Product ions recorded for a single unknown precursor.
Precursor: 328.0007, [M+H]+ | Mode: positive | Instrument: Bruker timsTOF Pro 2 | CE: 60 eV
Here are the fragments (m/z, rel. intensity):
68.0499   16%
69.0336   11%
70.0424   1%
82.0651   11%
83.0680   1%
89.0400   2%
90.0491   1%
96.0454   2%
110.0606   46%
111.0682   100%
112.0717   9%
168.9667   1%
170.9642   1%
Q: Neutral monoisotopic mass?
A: 326.9929
Q: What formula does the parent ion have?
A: C13H15BrNO2S+
Q: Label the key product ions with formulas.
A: 111.0682 C6H9NO+, 110.0606 C6H8NO+, 82.0651 C5H8N+, 68.0499 C4H6N+
Q: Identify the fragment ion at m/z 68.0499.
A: C4H6N+
Q: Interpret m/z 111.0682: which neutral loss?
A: C7H6BrOS
Q: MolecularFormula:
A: C13H14BrNO2S
Q: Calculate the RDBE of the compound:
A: 7
Q: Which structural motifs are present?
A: benzene ring; aryl bromide
Q: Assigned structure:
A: Cc1nc(CS(=O)Cc2cccc(Br)c2)oc1C
